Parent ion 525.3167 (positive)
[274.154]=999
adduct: [2M+Na]+
formula: C13H21N3O2
precursor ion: C26H42N6NaO4+
fragments: 274.154 C13H21N3NaO2+
rdbe: 5
instrument: Bruker timsTOF Pro 2
collision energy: 60 eV
ccs: 248.6
